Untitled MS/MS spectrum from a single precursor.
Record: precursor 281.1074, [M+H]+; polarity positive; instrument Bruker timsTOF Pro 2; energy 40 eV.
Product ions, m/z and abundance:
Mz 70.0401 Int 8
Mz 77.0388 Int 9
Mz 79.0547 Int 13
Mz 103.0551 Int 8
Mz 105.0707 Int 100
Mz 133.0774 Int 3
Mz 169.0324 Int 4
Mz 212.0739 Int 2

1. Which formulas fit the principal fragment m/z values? 169.0324 C8H9O2S+; 105.0707 C8H9+; 103.0551 C8H7+; 77.0388 C6H5+; 70.0401 C2H4N3+
2. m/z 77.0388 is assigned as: C6H5+
3. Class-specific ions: 77.0388 = phenyl
4. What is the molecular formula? C12H16N4O2S
5. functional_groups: sulfonamide, benzene ring
6. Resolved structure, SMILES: Cc1ccc(S(=O)(=O)NCCn2cncn2)cc1C
